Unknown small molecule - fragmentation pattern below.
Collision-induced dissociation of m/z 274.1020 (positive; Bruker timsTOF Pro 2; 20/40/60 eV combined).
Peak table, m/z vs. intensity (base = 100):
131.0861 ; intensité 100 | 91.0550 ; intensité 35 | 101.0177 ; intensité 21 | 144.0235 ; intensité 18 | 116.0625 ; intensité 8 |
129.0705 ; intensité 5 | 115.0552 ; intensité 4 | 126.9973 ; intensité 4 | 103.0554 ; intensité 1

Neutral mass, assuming [M+H]+: 274.1020 - 1.0073 = 273.0947 Da.
Mass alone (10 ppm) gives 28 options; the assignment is C14H15N3OS, error +4.2 ppm, RDBE 9.
Fragments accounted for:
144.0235 C4H6N3OS+, loss of C10H10
131.0861 C10H11+, loss of C4H5N3OS
129.0705 C10H9+, loss of C4H7N3OS
126.9973 C4H3N2OS+, loss of C10H13N
116.0625 C9H8+, loss of C5H8N3OS
115.0552 C9H7+, loss of C5H9N3OS
101.0177 C3H5N2S+, loss of C11H11NO
91.0550 C7H7+, loss of C7H9N3OS; benzyl/tropylium
Structure: O=C(Nc1nccs1)NC1CCCc2ccccc21 (C14H15N3OS).
